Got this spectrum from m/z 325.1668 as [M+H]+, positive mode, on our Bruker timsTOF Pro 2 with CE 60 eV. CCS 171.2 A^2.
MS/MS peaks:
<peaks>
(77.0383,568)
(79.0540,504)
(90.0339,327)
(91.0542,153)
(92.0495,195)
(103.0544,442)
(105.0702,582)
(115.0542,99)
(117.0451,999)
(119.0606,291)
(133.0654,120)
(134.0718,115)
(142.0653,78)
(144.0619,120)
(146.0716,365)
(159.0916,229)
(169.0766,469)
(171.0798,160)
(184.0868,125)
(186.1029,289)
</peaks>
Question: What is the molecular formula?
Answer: C18H20N4O2
Question: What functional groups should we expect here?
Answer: amide, aniline nitrogen, nitrile, pyridine, pyrrolidine, furan
Question: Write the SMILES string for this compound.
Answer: CC(=O)NCc1ccc(C2CCCN2c2nc(C)ccc2C#N)o1
